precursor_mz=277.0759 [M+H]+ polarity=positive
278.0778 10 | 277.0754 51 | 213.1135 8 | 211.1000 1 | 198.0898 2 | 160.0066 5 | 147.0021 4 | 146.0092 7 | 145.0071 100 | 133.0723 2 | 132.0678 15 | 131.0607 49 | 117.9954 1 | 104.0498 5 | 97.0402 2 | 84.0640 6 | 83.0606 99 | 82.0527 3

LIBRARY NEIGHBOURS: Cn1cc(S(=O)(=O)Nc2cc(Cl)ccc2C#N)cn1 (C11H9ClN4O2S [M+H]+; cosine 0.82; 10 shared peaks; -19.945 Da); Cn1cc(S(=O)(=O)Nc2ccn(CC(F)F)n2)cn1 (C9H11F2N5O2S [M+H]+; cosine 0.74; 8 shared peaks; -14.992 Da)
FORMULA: C12H12N4O2S
SMILES: c1ccc(NS(=O)(=O)c2cnn(C)c2)c(C#N)c1C
INSTRUMENT: Bruker timsTOF Pro 2
COLLISION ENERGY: 20 eV
CCS: 160.2
